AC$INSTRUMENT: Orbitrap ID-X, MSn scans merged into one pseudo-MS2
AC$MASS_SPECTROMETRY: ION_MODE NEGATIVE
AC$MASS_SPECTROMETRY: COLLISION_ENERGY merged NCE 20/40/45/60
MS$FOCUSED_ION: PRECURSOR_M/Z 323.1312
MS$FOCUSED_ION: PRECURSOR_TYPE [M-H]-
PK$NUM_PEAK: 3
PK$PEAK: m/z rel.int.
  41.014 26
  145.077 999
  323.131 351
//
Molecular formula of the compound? C18H17FN4O. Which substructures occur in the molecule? aniline nitrogen, benzene ring, aryl fluoride. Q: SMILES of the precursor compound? Cc1cccc(Nc2nc(=O)c(Cc3ccc(F)cc3)n[nH]2)c1C.
